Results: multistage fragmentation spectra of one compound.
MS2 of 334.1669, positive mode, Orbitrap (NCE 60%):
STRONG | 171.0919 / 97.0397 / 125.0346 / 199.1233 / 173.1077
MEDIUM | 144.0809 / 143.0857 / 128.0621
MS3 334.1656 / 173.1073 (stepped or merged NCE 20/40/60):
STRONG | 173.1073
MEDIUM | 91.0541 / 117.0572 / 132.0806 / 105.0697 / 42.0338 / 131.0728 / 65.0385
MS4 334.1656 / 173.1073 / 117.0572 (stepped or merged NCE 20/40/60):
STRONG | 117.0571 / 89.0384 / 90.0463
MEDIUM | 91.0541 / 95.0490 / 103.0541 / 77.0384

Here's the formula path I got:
C19H20N5O+, minus C8H7N3O gives C11H13N2+
Precursor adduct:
[M+H]+
Formula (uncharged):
C19H19N5O
Structural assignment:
c1cncc(C(=O)N2CCCn3nc(-c4ccc(C)cc4)cc3C2)n1
What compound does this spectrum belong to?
2-[2-(4-METHYLPHENYL)-4H,5H,6H,7H,8H-PYRAZOLO[1,5-A][1,4]DIAZEPINE-5-CARBONYL]PYRAZINE
